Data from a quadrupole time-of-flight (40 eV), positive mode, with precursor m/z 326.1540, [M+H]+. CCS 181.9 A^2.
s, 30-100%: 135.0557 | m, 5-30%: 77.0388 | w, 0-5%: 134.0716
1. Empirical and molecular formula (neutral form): C15H23N3O3S
2. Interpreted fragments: 135.0557 C7H7N2O+; 134.0716 C7H8N3+
3. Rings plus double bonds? 6
4. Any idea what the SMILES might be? c1(C(=O)NC2CCS(=O)(=O)C2)cc(C2CC2)nn1C(C)(C)C
5. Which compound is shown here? 1-tert-butyl-3-cyclopropyl-N-(1,1-dioxo-1lambda6-thiolan-3-yl)-1H-pyrazole-5-carboxamide
